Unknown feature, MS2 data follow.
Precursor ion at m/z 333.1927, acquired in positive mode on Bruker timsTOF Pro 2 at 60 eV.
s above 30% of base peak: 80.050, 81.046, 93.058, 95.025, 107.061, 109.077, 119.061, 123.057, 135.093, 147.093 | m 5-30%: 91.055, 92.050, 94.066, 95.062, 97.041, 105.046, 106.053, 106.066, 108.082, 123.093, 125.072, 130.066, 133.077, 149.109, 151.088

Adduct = [M+H]+
Formula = C17H24N4O3
Smiles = CCn1cc(C2OCCCC2C(=O)N2CC(=O)N(C3CC3)C2)cn1
